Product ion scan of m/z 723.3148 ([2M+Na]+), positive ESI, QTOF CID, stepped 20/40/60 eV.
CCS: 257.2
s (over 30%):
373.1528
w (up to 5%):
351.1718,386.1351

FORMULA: C21H22N2O3
FRAGMENTS: 373.1528 C21H22N2NaO3+
